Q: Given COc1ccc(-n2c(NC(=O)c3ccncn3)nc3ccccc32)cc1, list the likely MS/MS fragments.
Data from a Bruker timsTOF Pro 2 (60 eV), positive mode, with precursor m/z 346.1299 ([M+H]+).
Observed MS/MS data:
m/z 284.0930, 2 [C17H10N5+] | 266.0926, 12 [C15H12N3O2+] | 251.0702, 16 [C14H9N3O2+] | 224.0957, 2 | 223.0740, 100 | 222.0670, 4 [C13H8N3O+] | 209.0709, 6 [C13H9N2O+] | 195.0790, 19 | 194.0708, 10 [C12H8N3+] | 169.0760, 4 | 168.0684, 2 | 81.0452, 14 [C4H5N2+].
Ion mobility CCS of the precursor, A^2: 180.0
